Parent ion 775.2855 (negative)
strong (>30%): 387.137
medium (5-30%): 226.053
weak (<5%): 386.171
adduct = [2M-H]-
neutral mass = 388.1457
formula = C20H24N2O4S
fragments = 226.053 C10H12NO3S-
smiles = CC1(C)Cc2cccc(S(=O)(=O)N3CCN(c4ccccc4O)CC3)c2O1
instrument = Bruker timsTOF Pro 2
collision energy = 20/40/60 eV combined
ccs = 260.3
